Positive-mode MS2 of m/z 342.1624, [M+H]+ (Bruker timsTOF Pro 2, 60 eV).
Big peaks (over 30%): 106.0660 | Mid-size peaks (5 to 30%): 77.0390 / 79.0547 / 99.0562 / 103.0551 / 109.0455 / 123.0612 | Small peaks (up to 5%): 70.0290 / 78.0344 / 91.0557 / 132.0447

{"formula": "C19H20FN3O2", "smiles": "O=C(CCc1cccc(F)c1)Nc1ccccc1CN1CCNC1=O"}
